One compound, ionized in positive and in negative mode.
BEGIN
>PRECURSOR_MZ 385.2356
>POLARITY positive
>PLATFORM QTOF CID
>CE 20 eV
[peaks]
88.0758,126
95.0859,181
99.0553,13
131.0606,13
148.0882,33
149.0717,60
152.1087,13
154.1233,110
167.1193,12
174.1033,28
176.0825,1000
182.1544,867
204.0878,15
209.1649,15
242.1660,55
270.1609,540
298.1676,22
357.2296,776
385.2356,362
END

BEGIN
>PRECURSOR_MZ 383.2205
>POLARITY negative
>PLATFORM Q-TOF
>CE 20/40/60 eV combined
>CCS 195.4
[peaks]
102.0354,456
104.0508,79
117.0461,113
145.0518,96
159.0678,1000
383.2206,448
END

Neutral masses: 384.2283 from 385.2356 as [M+H]+; 384.2278 from 383.2205 as [M-H]-.
Neutral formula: C20H28N6O2
Fragment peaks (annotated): from the [M-H]- precursor, 159.0678 C8H7N4-; 145.0518 C7H5N4-
Please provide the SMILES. N(C(=O)Cn1nnc(-c2ccccc2)n1)C(C)C1(N2CCOCC2)CCCC1
